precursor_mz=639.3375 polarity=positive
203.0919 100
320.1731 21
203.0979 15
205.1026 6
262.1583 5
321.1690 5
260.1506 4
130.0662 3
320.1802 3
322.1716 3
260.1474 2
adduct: [2M+H]+
neutral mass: 319.1644
formula: C15H21N5O3
fragments: 320.1731 C15H22N5O3+, 260.1506 C13H18N5O+
smiles: COC(=O)C(C)(C)NC(=O)c1cc(-c2c(C)nn(C)c2C)n[nH]1
name: methyl 2-methyl-2-({1',3',5'-trimethyl-1H,1'H-[3,4'-bipyrazol]-5-yl}formamido)propanoate
instrument: Bruker timsTOF Pro 2
collision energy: 60 eV
ccs: 271.4
